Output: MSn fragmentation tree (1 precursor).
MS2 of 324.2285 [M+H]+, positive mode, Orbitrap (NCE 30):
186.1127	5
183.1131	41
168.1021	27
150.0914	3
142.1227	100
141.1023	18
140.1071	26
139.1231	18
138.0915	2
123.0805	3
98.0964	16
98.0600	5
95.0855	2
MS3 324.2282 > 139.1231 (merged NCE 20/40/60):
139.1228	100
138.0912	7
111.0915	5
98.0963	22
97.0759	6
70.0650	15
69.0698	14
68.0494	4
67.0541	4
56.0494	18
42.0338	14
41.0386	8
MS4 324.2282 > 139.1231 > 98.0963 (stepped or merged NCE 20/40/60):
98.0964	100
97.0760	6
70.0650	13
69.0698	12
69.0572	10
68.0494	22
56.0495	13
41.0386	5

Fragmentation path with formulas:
C17H30N3O3+ -(C9H15NO3)-> C8H15N2+ -(C2H3N)-> C6H12N+
1. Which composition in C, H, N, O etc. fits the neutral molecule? C17H29N3O3
2. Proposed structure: CC(=O)N1CCC(NC(=O)N2CCC(C3CCOC3)C2)C(C)C1
